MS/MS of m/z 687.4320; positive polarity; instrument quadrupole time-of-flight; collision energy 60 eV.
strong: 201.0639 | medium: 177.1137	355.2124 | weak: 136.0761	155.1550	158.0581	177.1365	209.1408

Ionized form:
[2M+Na]+
What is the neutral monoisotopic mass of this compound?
332.2212
Which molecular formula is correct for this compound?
C18H28N4O2
Exercise: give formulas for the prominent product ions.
209.1408 C10H17N4O+; 201.0639 C9H10N2NaO2+; 155.1550 C9H19N2+; 136.0761 C8H10NO+
What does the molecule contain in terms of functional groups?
tertiary amine; urea; pyridine
What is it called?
4-cyclopropyl-N-[(1,6-dimethyl-2-oxo-1,2-dihydropyridin-3-yl)methyl]-6-methyl-1,4-diazepane-1-carboxamide
Suggested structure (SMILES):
Cc1ccc(CNC(=O)N2CCN(C3CC3)CC(C)C2)c(=O)n1C
